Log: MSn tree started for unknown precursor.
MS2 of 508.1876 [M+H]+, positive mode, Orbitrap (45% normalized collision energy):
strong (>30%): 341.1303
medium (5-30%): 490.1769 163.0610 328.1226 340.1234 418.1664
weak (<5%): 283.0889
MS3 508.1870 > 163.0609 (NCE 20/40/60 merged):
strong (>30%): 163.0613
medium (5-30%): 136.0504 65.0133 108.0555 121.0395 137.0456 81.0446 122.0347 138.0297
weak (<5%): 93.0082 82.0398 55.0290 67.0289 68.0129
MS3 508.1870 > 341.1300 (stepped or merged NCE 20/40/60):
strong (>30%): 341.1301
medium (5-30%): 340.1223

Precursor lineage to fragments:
C23H26N9O3S+ -(C16H19N5O2S)-> C7H7N4O+
Formula	C23H25N9O3S
Smiles	n1c(-c2ccc(NC)nc2)nc(N2CCOCC2)c2sc(CN(C)c3ncc(C(=O)NO)cn3)cc12
